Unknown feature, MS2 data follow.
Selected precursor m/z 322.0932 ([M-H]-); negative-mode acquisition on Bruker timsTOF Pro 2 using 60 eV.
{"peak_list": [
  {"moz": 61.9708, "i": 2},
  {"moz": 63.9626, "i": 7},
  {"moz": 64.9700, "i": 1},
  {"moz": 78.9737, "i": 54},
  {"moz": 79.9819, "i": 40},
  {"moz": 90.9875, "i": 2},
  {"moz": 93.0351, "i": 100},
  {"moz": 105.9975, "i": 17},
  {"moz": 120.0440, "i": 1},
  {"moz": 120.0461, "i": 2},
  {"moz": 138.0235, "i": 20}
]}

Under [M-H]-, neutral M equals 322.0932 + 1.0073 = 323.1005 Da.
53 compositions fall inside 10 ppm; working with C13H19F2NO4S (+0.6 ppm; RDBE 4).
Assigned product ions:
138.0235 C3H8NO3S-, loss of C10H10F2O
105.9975 C2H4NO2S-, loss of C11H14F2O2
93.0351 C6H5O-, loss of C7H13F2NO3S
79.9819 H2NO2S-, loss of C13H16F2O2
78.9737 HNO2S-, loss of C13H17F2O2
63.9626 O2S-, loss of C13H18F2NO2
The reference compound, CCC(NS(=O)(=O)CCOC)c1ccccc1OC(F)F, has the formula C13H19F2NO4S.
